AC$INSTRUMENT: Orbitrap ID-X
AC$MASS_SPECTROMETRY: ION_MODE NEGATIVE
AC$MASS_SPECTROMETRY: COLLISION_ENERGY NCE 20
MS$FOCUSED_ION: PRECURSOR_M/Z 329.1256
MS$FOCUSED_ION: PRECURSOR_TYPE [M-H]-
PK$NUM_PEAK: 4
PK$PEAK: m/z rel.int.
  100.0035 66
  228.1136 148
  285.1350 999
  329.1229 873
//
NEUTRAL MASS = 330.1328
CANDIDATE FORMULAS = C16H18N4O4 (+0.2 ppm), C8H20ClFN8O3 (-0.7 ppm), C11H21F3N4O2S (-2.6 ppm); 30 CHNOPSFCl formulas within 5 ppm
FORMULA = C16H18N4O4
SMILES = Cc1nn(C)c(C)c1C(=O)Nc1ccc(C(=O)NCC(=O)O)cc1
